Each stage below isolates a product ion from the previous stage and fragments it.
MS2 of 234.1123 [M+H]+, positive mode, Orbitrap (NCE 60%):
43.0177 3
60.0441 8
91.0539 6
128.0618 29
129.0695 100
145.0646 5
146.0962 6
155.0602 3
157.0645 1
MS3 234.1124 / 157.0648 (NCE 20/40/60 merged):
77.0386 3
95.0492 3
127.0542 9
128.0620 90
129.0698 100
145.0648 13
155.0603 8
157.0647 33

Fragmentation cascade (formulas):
C13H16NO3+, minus C2H7NO2 gives C11H9O+
1. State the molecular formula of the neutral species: C13H15NO3
2. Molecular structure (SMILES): CC(=O)NC1(C(=O)O)CCCc2ccccc21
